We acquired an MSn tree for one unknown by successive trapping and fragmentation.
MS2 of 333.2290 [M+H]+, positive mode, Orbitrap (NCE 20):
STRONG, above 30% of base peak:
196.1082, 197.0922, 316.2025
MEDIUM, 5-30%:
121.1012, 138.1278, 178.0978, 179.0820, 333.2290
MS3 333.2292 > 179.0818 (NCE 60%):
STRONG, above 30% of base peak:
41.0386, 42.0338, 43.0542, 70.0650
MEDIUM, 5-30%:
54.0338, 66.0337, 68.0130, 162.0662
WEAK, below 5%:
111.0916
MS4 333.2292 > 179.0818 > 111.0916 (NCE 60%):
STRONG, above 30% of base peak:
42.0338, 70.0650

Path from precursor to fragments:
C18H29N4O2+ -(C9H18N2)-> C9H11N2O2+ -(C3O2)-> C6H11N2+
Question: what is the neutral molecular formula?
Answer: C18H28N4O2
Question: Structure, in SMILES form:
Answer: Cc1nc(C(C)C)[nH]c(=O)c1C(=O)NC1C2CCCC1CC(N)C2
